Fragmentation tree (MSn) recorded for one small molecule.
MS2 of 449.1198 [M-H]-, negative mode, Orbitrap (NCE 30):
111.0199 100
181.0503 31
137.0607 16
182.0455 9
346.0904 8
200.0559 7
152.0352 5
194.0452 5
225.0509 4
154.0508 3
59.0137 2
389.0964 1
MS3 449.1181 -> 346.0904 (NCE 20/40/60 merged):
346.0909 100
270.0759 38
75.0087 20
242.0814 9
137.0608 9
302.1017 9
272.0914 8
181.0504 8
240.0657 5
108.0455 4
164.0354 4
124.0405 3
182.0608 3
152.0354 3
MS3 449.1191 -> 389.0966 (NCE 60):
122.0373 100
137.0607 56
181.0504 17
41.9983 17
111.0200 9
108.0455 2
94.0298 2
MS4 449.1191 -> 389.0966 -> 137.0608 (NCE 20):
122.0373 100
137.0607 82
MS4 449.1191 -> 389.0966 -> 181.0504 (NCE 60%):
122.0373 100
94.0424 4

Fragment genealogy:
C20H21N2O10- -(C2H4O2)-> C18H17N2O8- -(C10H8N2O6)-> C8H9O2-
C20H21N2O10- -(C2H4O2)-> C18H17N2O8- -(C9H8N2O4)-> C9H9O4-
formula: C20H22N2O10
class: Nucleosides, nucleotides, and analogues > Pyrimidine nucleosides
np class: Carbohydrates; Nucleosides
smiles: COc1cc(O)cc(C)c1C(=O)OC1C(CO)OC(n2ccc(=O)[nH]c2=O)C1OC(C)=O
name: kipukasin B
reported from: Aspergillus versicolor
